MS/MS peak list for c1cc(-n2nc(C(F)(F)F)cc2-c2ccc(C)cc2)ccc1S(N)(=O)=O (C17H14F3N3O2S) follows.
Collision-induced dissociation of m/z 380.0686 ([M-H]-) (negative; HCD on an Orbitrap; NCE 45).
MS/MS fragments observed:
68.9953 100 CF3-
77.9650 7 NO2S-
79.9807 11 H2NO2S-
159.0359 14
179.0420 24
221.0953 6
225.0631 7 C11H8F3N2-
246.1027 7
247.1105 28
249.0823 6
256.0869 8
268.0931 7 C17H12F2N-
276.0930 51
296.0992 34
316.1053 52
380.0671 19 C17H13F3N3O2S-
